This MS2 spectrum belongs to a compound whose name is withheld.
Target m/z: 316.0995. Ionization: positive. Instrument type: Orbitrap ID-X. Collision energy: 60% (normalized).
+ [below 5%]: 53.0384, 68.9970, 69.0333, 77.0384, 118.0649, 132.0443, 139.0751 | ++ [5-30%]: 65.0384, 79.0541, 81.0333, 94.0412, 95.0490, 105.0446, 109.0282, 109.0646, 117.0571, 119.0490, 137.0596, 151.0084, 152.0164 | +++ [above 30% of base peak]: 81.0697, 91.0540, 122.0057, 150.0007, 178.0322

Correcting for [M+H]+, the parent compound comes out at 316.0995 - 1.0073 = 315.0922 Da.
Entry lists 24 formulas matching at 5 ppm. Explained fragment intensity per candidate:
C12H18ClN5OS +0.5 ppm, 91%
C11H18N5O2PS +1.1 ppm, 100%
C17H17NO3S -2.2 ppm, 99%
C10H14FN7O2S +2.7 ppm, 100%
C10H17N7OS2 -4.4 ppm, 91%
Rather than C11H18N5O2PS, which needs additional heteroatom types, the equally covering C17H17NO3S is selected (-2.2 ppm, RDBE 10).
Working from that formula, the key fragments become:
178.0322 C9H8NOS+, loss of C8H10O2
150.0007 C7H4NOS+, loss of C10H14O2
122.0057 C6H4NS+, loss of C11H14O3
109.0282 C6H5O2+, loss of C11H13NOS
95.0490 C6H7O+, loss of C11H11NO2S
91.0540 C7H7+, loss of C10H11NO3S
81.0697 C6H9+, loss of C11H9NO3S
Assign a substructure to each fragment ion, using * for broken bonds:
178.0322 *CCSc1nc2ccccc2o1
150.0007 *Sc1nc2ccccc2o1
109.0282 *Oc1ccc(O*)cc1
Pretty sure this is 2-[2-(4-Ethoxy-phenoxy)-ethylsulfanyl]-benzooxazole, C17H17NO3S, SMILES CCOc1ccc(OCCSc2nc3ccccc3o2)cc1.
